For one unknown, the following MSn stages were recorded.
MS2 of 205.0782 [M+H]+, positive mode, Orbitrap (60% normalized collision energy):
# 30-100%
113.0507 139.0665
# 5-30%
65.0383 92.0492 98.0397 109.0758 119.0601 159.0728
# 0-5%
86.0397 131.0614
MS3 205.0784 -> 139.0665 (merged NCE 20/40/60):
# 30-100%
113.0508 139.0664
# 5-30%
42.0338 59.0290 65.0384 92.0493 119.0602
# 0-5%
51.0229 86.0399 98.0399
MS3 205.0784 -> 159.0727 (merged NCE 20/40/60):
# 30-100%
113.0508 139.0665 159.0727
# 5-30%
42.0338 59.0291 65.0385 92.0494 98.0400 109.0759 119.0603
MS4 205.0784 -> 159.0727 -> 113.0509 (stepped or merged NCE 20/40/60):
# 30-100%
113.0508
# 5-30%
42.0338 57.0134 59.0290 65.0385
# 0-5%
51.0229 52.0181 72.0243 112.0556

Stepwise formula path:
C8H11F2N2O2+ -(CH3FO2)-> C7H8FN2+
C8H11F2N2O2+ -(CH2O2)-> C7H9F2N2+ -(C2H3F)-> C5H6FN2+
Formula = C8H10F2N2O2
Smiles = Cc1cc(C(F)F)nn1C(C)C(=O)O
